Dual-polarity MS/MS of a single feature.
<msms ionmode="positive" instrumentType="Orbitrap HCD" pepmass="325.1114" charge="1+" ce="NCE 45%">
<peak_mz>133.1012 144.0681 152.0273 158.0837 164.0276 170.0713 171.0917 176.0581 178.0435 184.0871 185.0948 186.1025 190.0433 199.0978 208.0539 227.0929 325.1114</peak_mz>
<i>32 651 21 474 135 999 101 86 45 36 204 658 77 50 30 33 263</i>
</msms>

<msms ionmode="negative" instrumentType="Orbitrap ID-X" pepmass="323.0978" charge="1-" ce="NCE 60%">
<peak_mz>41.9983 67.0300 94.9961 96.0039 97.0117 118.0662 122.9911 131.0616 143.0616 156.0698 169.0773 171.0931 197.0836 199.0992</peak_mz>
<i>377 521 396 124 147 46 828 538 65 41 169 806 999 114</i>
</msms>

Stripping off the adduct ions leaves 324.1041 from 325.1114 as [M+H]+, 324.1051 from 323.0978 as [M-H]-.
FORMULA	C17H16N4OS
FRAGMENTS	from the [M-H]- precursor, 197.0836 C11H9N4-; 131.0616 C8H7N2-; 122.9911 C6H3OS-; 94.9961 C5H3S-; 67.0300 C3H3N2-
SMILES	c1cc(C(C)=NNC(=O)Cc2cccs2)ccc1-n1ccnc1
